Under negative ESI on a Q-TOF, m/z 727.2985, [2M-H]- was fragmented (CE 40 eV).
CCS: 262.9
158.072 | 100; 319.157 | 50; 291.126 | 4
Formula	C20H20N4O3
Fragments	319.157 C19H19N4O-; 291.126 C17H15N4O-; 158.072 C9H8N3-
Smiles	c1(C(C(=O)O)N2CCn3c(nnc3-c3ccccc3)C2)cccc(OC)c1
